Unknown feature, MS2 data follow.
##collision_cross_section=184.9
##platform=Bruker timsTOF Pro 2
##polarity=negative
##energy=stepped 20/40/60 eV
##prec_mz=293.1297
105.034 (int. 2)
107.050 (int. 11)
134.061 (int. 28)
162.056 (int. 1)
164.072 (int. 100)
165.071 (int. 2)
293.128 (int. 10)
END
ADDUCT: [M-H]-
FORMULA: C18H18N2O2
GROUPS: amide, alcohol, benzene ring, indole
SMILES: CN(Cc1cccc2[nH]ccc12)C(=O)c1cccc(CO)c1
